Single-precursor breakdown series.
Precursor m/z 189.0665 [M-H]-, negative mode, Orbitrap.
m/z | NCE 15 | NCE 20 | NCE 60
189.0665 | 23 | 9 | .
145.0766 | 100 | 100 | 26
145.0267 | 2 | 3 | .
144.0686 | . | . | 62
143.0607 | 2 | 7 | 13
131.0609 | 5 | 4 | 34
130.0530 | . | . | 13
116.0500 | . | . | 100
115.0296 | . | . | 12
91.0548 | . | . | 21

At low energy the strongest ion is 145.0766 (C9H9N2-), but at high energy 116.0500 (C8H6N-) outgrows it.
1. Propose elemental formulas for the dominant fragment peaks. 145.0766 C9H9N2-, 144.0686 C9H8N2-, 143.0607 C9H7N2-, 131.0609 C8H7N2-, 130.0530 C8H6N2-, 116.0500 C8H6N-, 115.0296 C7H3N2-
2. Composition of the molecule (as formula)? C10H10N2O2
3. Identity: 2-(5-methyl-1H-1,3-benzodiazol-1-yl)acetic acid
4. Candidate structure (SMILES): Cc1ccc2c(c1)ncn2CC(=O)O
